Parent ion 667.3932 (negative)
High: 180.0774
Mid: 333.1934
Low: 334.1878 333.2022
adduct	[2M-H]-
neutral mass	334.2005
formula	C17H26N4O3
precursor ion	C34H51N8O6-
fragments	333.1934 C17H25N4O3-; 180.0774 C8H10N3O2-
groups	urea, pyrrolidine, pyrimidine, long alkyl chain
smiles	O=C(NC1CCCCCCC1)N1CCC(c2cc(=O)[nH]c(=O)[nH]2)C1
instrument	Bruker timsTOF Pro 2
collision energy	stepped 20/40/60 eV
ccs	259.0
